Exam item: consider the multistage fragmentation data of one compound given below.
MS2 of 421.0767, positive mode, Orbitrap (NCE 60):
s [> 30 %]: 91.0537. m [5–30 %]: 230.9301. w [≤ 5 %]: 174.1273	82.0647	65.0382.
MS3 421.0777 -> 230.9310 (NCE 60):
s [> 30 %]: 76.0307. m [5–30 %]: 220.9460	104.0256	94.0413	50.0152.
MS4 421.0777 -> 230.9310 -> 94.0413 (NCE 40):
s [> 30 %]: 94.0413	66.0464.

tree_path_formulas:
C19H22IN2O+ -(C12H18N2)-> C7H4IO+
Note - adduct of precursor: [M+H]+. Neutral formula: C19H21IN2O. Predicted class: Organoheterocyclic compounds > Piperidines > Benzylpiperidines. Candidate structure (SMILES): O=C(NC1CCN(Cc2ccccc2)CC1)c1ccc(I)cc1. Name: 4-IBP.
